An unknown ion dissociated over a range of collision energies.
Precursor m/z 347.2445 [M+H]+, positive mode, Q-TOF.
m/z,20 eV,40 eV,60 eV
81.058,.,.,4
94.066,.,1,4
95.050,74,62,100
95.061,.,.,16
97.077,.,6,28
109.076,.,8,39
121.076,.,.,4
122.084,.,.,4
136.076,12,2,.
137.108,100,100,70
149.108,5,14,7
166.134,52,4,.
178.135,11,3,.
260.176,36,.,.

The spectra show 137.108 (C8H13N2+) as the strongest signal at low energy, with 95.050 (C6H7O+) taking its place at high energy.
Which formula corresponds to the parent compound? C19H30N4O2. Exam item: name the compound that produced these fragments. {[1-methyl-3-(propan-2-yl)-1H-pyrazol-4-yl]methyl}[2-(5-methylfuran-2-yl)-2-(morpholin-4-yl)ethyl]amine. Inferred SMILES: Cc1ccc(C(CNCc2cn(C)nc2C(C)C)N2CCOCC2)o1.
